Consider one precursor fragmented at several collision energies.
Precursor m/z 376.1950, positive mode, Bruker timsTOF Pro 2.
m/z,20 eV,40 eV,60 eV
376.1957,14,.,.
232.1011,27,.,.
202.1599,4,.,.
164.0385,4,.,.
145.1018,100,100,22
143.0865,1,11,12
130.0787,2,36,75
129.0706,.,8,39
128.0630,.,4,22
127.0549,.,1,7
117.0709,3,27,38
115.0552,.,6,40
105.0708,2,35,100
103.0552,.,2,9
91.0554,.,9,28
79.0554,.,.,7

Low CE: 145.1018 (C11H13+) most intense. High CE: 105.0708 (C8H9+) most intense.
How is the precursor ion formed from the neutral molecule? [M+H]+. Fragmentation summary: 232.1011 C10H18NO3S+, 145.1018 C11H13+, 143.0865 C11H11+, 130.0787 C10H10+, 129.0706 C10H9+, 128.0630 C10H8+, 117.0709 C9H9+, 115.0552 C9H7+. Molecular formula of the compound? C21H29NO3S. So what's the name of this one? 2-(cyclopentanesulfonyl)-N-cyclopropyl-N-[3-(2-methylphenyl)cyclobutyl]acetamide. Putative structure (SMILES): Cc1ccccc1C1CC(N(C(=O)CS(=O)(=O)C2CCCC2)C2CC2)C1.
